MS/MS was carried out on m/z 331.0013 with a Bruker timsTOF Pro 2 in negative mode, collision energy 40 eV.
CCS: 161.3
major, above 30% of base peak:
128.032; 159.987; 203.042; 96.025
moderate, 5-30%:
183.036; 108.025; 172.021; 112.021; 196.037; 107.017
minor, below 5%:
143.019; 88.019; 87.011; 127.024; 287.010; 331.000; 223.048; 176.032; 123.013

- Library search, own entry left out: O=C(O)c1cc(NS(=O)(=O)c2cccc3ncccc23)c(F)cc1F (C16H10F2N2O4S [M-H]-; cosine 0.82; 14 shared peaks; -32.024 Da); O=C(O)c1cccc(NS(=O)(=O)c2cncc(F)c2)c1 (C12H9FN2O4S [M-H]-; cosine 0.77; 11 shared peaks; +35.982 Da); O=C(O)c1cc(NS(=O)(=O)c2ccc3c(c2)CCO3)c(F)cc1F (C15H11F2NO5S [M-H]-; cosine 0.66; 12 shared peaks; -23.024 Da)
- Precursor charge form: [M-H]-
- Molecular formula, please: C12H7F3N2O4S
- For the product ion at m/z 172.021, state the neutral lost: C5H2FNO2S
- Which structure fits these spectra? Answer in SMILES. O=C(O)c1cc(NS(=O)(=O)c2cncc(F)c2)c(F)cc1F
